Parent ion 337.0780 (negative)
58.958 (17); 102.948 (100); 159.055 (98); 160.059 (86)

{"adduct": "[M+Cl]-", "neutral_mass": "302.1089", "formula": "C16H18N2O2S", "precursor_ion": "C16H18ClN2O2S-", "instrument": "Orbitrap ID-X", "collision_energy": "NCE 60"}
